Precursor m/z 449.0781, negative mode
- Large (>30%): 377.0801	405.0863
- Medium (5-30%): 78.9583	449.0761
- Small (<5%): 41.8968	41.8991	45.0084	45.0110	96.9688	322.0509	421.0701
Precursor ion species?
[M-H]-
Monoisotopic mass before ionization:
450.0853
Assigned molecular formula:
C17H16FN6O6P
Which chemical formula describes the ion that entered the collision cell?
C17H15FN6O6P-
Which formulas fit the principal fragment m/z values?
405.0863 C16H15FN6O4P-
Class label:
Pyridines and derivatives / Phenylpyridines
Predicted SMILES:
Cn1nnc(-c2ccc(-c3ccc(N4CC(COP(=O)(O)O)OC4=O)cc3F)cn2)n1
Proposed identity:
Tedizolid phosphate
Instrument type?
Orbitrap ID-X
Which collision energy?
15% (normalized)
